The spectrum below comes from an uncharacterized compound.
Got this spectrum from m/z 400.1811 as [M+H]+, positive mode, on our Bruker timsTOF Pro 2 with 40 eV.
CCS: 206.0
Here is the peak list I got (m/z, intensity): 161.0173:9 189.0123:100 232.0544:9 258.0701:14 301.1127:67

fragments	301.1127 C15H17N4OS+, 258.0701 C13H12N3OS+, 232.0544 C11H10N3OS+, 189.0123 C9H5N2OS+, 161.0173 C8H5N2S+
formula	C20H25N5O2S
rdbe	11
groups	amide, tertiary amine, pyridine, piperazine, pyrrolidine, thiazole
smiles	C(=O)(c1cnc(-c2ccccn2)s1)N1CCN(C(C)C(=O)N2CCCC2)CC1
